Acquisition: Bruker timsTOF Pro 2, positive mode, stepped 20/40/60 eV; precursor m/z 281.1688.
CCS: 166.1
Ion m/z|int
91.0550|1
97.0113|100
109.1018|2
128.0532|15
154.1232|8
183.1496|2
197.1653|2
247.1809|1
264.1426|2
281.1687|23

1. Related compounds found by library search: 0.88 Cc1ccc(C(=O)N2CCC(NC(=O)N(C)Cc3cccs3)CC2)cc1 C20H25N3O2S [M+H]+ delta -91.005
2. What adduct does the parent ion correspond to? [M+H]+
3. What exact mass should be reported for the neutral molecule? 280.1609
4. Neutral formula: C15H24N2OS
5. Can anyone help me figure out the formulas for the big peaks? 154.1232 C9H16NO+; 128.0532 C6H10NS+; 97.0113 C5H5S+
6. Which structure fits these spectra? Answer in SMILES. CN(Cc1cccs1)C(=O)C1CCCCCCC1N
7. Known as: 2-amino-N-methyl-N-[(thiophen-2-yl)methyl]cyclooctane-1-carboxamide
